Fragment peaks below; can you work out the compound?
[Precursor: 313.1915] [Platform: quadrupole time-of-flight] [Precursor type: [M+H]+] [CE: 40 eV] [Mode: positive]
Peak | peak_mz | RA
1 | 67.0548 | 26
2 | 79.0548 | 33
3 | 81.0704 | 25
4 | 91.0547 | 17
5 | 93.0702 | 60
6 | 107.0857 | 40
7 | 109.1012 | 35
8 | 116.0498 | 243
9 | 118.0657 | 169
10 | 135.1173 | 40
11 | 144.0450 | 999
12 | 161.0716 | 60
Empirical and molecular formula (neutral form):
C19H24N2O2
Best-matching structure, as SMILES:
O=C(NC1CCOC2(CCCCC2)C1)c1cccc2[nH]ccc12
